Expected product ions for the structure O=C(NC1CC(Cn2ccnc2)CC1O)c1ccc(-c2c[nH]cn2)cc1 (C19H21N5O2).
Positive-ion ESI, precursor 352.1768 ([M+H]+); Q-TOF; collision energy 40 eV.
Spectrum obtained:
m/z | INTENSITY | ion
97.065 | 0.044 | C6H9O+
143.061 | 0.085 | C9H7N2+
145.077 | 0.129 | C9H9N2+
171.055 | 1.000 | C10H7N2O+
188.082 | 0.102 | C10H10N3O+
284.139 | 0.020 | C16H18N3O2+
293.137 | 0.021 | 
